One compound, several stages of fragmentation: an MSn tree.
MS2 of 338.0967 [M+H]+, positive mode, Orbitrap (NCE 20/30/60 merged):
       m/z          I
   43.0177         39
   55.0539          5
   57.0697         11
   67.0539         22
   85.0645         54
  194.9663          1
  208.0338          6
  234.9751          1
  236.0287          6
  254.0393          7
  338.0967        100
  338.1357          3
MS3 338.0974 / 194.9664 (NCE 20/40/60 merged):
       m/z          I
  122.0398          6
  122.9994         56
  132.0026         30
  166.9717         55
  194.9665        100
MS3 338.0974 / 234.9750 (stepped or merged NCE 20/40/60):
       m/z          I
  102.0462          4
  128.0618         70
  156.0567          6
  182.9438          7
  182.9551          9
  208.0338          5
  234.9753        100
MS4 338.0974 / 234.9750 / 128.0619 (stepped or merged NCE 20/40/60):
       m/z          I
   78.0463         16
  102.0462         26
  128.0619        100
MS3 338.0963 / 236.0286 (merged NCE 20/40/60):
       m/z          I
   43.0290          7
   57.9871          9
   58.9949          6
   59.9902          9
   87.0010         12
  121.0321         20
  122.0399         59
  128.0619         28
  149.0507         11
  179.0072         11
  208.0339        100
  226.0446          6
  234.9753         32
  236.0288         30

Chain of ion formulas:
C15H17FN3O3S+, minus C5H10O2 gives C10H7FN3OS+
1. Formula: C15H16FN3O3S
2. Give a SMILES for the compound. O=C(O)CSc1nnc(-c2ccc(F)cc2)n1CC1CCCO1
